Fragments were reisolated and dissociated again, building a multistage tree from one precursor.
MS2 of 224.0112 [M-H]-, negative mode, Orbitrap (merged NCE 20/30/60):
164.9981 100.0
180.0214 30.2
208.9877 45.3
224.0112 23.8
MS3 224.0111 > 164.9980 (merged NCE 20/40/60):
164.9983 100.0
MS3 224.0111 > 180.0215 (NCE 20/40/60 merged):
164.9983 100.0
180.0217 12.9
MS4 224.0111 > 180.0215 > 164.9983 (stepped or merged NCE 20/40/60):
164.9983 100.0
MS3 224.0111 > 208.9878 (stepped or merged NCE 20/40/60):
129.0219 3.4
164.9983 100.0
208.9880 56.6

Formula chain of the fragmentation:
C10H7ClNO3- -(C2H3O2)-> C8H4ClNO-
C10H7ClNO3- -(CO2)-> C9H7ClNO- -(CH3)-> C8H4ClNO-
C10H7ClNO3- -(CH3)-> C9H4ClNO3-
formula	C10H8ClNO3
smiles	COc1cc2c(C(=O)O)c[nH]c2cc1Cl
